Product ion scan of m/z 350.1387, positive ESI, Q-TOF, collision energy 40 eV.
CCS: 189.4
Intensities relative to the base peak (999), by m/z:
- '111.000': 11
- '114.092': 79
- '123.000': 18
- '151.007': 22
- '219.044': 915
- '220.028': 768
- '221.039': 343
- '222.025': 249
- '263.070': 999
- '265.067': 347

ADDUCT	[M+H]+
FORMULA	C16H20ClN5O2
SMILES	C(=O)(NCCN1CCOCC1)c1nn(-c2cccc(Cl)c2)nc1C
